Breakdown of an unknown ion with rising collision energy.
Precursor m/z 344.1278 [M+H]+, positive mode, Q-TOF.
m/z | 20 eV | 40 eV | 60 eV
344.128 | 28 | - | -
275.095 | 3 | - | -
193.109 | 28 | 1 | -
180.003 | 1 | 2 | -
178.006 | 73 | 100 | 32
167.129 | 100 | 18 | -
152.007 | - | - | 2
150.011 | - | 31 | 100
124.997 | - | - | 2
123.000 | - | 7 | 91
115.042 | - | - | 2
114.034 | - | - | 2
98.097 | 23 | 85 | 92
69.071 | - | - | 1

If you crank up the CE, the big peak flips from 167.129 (C8H15N4+) to 150.011 (C8H5ClN+).
1. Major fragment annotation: 193.109 C9H13N4O+; 178.006 C9H5ClNO+; 167.129 C8H15N4+; 150.011 C8H5ClN+; 98.097 C6H12N+
2. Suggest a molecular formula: C17H18ClN5O
3. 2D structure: c1ccc2c(Cl)c(C(=O)N3CCC(Cn4cncn4)CC3)[nH]c2c1
